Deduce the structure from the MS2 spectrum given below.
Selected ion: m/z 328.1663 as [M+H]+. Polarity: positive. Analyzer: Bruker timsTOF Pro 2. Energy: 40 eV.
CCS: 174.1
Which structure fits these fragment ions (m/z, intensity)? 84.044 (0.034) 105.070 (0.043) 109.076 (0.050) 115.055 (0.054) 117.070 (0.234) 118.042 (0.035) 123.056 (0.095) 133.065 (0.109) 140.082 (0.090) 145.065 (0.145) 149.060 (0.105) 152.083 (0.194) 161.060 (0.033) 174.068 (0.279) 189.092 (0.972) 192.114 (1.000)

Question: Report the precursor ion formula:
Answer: C18H22N3O3+
Question: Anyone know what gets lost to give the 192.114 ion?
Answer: C8H8O2
Question: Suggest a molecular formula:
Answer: C18H21N3O3
Question: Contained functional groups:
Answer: methoxy, benzene ring, pyrrolidine, pyrimidine
Question: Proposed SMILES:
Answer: COc1cc(C)nc(N2CCCC2c2ccc3c(c2)OCCO3)n1
